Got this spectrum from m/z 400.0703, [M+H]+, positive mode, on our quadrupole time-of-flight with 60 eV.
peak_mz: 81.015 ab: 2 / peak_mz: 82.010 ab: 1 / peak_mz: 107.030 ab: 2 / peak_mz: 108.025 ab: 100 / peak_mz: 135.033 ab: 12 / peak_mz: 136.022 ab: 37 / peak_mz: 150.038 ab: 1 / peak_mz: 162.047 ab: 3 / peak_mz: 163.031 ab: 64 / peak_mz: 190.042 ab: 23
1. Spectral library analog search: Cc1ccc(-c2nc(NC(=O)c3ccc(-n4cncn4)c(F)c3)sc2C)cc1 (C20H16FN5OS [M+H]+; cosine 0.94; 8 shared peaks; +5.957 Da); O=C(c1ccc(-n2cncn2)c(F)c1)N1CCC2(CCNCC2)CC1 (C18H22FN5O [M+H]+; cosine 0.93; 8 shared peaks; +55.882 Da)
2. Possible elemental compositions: C18H14FN5OS2 (+1.6 ppm), C12H18F5NO4S2 (+8.2 ppm), C14H10N9O4P (+9.2 ppm); 207 CHNOPSFCl formulas within 10 ppm
3. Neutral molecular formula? C18H14FN5OS2
4. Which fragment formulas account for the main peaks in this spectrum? 190.042 C9H5FN3O+; 108.025 C6H3FN+
5. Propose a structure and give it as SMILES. Cc1ccc(-c2nc(NC(=O)c3ccc(-n4cncn4)c(F)c3)sc2C)s1
